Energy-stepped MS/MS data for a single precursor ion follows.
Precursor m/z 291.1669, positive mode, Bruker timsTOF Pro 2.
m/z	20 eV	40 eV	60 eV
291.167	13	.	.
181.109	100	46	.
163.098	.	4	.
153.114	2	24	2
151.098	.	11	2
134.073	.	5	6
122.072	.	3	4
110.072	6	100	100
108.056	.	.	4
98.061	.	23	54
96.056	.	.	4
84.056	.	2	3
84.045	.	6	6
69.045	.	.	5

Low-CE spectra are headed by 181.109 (C8H13N4O+); high-CE spectra are headed by 110.072 (C5H8N3+).
How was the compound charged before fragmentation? [M+H]+
Which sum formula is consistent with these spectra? C12H18N8O
Deduced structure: Cc1n[nH]c(C2CN(Cc3nnnn3C3CC3)CCO2)n1
